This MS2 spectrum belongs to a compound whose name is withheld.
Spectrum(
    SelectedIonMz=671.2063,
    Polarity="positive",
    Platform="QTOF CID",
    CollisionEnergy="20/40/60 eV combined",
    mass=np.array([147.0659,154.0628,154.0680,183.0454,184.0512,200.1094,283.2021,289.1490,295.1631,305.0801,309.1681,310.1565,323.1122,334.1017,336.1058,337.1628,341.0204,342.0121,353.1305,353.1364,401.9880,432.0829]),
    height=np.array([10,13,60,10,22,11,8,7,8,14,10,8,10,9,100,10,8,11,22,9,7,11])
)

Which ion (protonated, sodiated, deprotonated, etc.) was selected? [2M+H]+
From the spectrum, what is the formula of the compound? C17H18FNO3S
Translate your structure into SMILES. C(C(=O)NC(C)c1ccc(S(C)(=O)=O)cc1)c1cccc(F)c1
Best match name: 2-(3-fluorophenyl)-N-[1-(4-methanesulfonylphenyl)ethyl]acetamide
